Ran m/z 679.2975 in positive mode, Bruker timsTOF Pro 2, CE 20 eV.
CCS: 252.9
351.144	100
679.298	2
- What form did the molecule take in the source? [2M+Na]+
- Exact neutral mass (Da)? 328.1535
- Which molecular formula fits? C17H20N4O3
- Assign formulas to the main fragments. 351.144 C17H20N4NaO3+
